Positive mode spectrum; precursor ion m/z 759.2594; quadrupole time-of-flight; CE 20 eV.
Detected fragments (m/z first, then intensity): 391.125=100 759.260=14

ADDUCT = [2M+Na]+
NEUTRAL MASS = 368.1348
FORMULA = C18H19F3N2O3
